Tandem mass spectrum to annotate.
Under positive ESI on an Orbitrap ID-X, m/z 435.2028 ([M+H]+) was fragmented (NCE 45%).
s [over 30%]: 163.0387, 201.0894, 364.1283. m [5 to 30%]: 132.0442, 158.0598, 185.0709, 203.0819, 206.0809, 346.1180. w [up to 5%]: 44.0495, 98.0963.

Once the [M+H]+ adduct is accounted for, M = 435.2028 - 1.0073 = 434.1955 Da.
The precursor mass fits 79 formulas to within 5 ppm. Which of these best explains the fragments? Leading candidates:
C14H30ClF3N8S +0.1 ppm, 97%
C24H26N4O4 +0.3 ppm, 100%
C14H24F2N10O4 +1.2 ppm, 94%
C17H26N10O2S -1.3 ppm, 100%
C19H27ClN8O2 +2.2 ppm, 100%
Parsimony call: C24H26N4O4 (+0.3 ppm, RDBE 14) beats C17H26N10O2S, which covers the fragments equally but needs more heteroatom kinds.
MS2 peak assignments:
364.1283 C20H18N3O4+, loss of pyrrolidine (C4H9N)
201.0894 C11H11N3O+, loss of C13H16NO3
163.0387 C9H7O3+, loss of C15H20N4O
158.0598 C10H8NO+, loss of C14H19N3O3
132.0442 C8H6NO+, loss of C16H21N3O3
Matched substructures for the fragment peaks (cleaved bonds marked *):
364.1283 *CCn1nc(CNC(=O)c2ccc(C(=O)OC)cc2)c2ccccc2c1=O
201.0894 *CCn1nc(CN*)c2ccccc2c1=O
163.0387 *C(=O)c1ccc(C(=O)OC)cc1
132.0442 *CNC(=O)c1ccc(*)cc1
Compound: COC(=O)c1ccc(C(=O)NCc2nn(CCN3CCCC3)c(=O)c3ccccc23)cc1; Formula: C24H26N4O4
